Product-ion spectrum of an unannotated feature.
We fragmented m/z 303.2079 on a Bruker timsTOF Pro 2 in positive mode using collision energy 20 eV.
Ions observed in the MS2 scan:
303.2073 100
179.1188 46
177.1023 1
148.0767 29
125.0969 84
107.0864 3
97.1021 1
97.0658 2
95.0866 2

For [M+H]+ the neutral molecule weighs 303.2079 - 1.0073 = 302.2006.
With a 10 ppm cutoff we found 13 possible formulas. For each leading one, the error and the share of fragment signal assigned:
C15H27FN2O3 +0.2 ppm, 54%
C16H31O3P -1.5 ppm, 54%
C18H26N2O2 +4.0 ppm, 98%
C11H23FN8O +9.1 ppm, 82%
Formula C18H26N2O2 matches the most product ion signal (+4.0 ppm, 7 rings plus double bonds).
Consistent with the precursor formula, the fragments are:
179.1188 C10H15N2O+, loss of C8H12O
148.0767 C9H10NO+, loss of C9H17NO
125.0969 C8H13O+, loss of C10H14N2O
107.0864 C8H11+, loss of C10H16N2O2
Substructures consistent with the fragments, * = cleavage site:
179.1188 *N(C)Cc1cccc(NC(C)=O)c1
148.0767 *Cc1cccc(NC(C)=O)c1
125.0969 *C1C2CCOC2C1(C)C
Spectrum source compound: CC(=O)Nc1cccc(CN(C)C2C3CCOC3C2(C)C)c1, C18H26N2O2.
